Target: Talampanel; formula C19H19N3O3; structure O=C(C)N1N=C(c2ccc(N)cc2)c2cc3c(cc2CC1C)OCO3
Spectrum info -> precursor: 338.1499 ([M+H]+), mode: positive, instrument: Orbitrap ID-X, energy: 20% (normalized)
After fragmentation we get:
intense [above 30% of base peak]: [296.1394 [C17H18N3O2+],338.1495 [C19H20N3O3+]]
moderate [5-30%]: [133.0760 [C8H9N2+]]
